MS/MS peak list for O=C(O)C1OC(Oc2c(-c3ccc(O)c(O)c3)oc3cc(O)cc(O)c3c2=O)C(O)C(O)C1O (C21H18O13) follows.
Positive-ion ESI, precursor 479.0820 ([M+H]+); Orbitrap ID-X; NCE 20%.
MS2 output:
large, 30-100%: 303.0500 | medium, 5-30%: 85.0279, 159.0283 | small, 0-5%: 113.0229, 131.0334, 141.0179
